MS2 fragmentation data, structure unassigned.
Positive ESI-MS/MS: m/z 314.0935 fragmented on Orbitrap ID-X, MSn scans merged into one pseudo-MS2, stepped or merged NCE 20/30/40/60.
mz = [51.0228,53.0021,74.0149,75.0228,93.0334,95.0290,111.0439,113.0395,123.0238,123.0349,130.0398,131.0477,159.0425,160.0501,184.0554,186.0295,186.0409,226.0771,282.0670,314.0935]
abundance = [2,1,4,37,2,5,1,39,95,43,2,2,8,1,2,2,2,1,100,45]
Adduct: [M+H]+
Neutral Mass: 313.0863
Neutral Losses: CH4O (methanol) to 282.0670
Formula: C16H12FN3O3
Smiles: c12ccc(C(=O)c3ccc(F)cc3)cc1[nH]c(NC(=O)OC)n2
Name: Flubendazole
